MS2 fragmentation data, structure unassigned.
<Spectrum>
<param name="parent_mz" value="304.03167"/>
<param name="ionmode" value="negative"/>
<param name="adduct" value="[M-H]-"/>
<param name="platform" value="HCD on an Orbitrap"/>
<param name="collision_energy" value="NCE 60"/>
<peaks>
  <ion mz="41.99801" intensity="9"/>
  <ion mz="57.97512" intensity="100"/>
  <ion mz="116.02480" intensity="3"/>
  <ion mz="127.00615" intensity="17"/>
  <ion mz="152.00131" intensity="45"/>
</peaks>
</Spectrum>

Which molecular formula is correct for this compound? C14H12ClN3OS
What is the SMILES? O=C(Cc1ccccc1)NC(=S)Nc1ccc(Cl)cn1
